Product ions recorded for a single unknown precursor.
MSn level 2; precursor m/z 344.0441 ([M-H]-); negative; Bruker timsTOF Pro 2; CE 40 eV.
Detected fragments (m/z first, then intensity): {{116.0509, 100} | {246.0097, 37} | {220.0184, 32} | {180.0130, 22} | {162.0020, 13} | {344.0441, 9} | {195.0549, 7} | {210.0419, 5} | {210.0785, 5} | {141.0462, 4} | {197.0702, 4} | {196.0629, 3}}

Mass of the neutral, [M-H]- basis: 344.0441 + 1.0073 = 345.0514 Da
Formula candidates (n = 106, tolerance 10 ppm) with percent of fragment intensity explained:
C13H15NO8S -1.3 ppm, 100%
C12H10F3N5O2S +1.9 ppm, 100%
C12H13FN3O6P -3.5 ppm, 100%
Fragment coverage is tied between C12H10F3N5O2S and C13H15NO8S; the assignment is C12H10F3N5O2S (+1.9 ppm, RDBE 9).
Annotated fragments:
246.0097 C9H4N5O2S-, loss of C3H5F3
220.0184 C9H6N3O2S-, loss of C3H3F3N2
180.0130 C8H6NO2S-, loss of C4H3F3N4
162.0020 C8H4NOS-, loss of C4H5F3N4O
116.0509 C8H6N-, loss of C4H3F3N4O2S
Putative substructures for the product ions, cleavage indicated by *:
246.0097 *c1ccc(C#N)cc1S(=O)(=O)Nc1ncn(*)n1
180.0130 *S(=O)(=O)c1cc(C#N)ccc1C
116.0509 *c1cc(C#N)ccc1C
These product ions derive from Cc1ccc(C#N)cc1S(=O)(=O)Nc1ncn(CC(F)(F)F)n1, molecular formula C12H10F3N5O2S.
